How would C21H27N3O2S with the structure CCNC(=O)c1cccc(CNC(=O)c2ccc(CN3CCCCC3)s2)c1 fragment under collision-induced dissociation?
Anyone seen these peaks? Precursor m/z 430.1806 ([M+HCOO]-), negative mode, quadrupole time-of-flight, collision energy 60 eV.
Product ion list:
mz,intensity,formula
96.0046,3,C5H4S-
97.0132,4,C5H5S-
132.0453,3,C8H6NO-
175.0864,8,C10H11N2O-
180.0852,100,C10H14NS-
203.0809,18,C11H11N2O2-
203.0866,3,
CCS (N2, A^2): 215.4
